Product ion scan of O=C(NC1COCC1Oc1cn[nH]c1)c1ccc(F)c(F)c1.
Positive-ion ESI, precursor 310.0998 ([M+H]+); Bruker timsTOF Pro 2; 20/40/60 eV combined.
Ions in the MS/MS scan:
mz 113.021 intensity 37 [C6H3F2+], mz 135.056 intensity 12, mz 141.017 intensity 100, mz 153.067 intensity 4, mz 158.043 intensity 4 [C7H6F2NO+], mz 210.074 intensity 6 [C11H10F2NO+], mz 292.090 intensity 7 [C14H12F2N3O2+], mz 310.101 intensity 26 [C14H14F2N3O3+]
CCS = 163.9
